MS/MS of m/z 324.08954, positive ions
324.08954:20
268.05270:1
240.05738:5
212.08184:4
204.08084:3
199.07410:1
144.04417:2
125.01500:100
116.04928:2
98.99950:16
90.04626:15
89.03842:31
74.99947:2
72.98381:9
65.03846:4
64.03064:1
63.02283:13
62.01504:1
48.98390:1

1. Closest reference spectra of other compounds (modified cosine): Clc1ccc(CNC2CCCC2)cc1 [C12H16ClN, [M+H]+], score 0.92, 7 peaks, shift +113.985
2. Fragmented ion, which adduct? [M+H]+
3. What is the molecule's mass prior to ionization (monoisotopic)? 323.0825
4. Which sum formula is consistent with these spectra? C18H14ClN3O
5. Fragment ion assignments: 240.05738 C15H11ClN+; 212.08184 C12H10N3O+; 125.01500 C7H6Cl+; 90.04626 C7H6+; 89.03842 C7H5+
6. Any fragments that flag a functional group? 125.01500 = chlorobenzyl
7. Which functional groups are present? benzene ring, indole, aryl chloride
8. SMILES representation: Cc1nnc(-c2cc3ccccc3n2Cc2ccccc2Cl)o1
9. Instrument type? Orbitrap ID-X, MSn scans merged into one pseudo-MS2
10. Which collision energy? stepped or merged NCE 20/30/40/60
